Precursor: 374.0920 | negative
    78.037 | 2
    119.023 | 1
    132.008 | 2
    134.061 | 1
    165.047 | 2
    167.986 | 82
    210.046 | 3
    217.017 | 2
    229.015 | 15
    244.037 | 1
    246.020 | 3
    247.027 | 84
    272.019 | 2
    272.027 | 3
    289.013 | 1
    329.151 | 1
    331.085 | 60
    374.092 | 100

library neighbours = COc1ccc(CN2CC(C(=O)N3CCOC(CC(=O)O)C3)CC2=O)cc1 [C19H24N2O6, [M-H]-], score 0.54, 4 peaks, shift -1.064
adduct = [M-H]-
neutral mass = 375.0986
formula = C18H18ClN3O4
fragments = 331.085 C17H16ClN2O3-, 247.027 C12H8ClN2O2-, 167.986 C7H3ClNO2-
neutral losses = CHNO (isocyanic acid) to 331.085
smiles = NC(=O)c1cccc(C(=O)Nc2cc(Cl)ccc2OCC2CCCO2)n1
instrument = Bruker timsTOF Pro 2
collision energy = 20/40/60 eV combined
ccs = 206.9
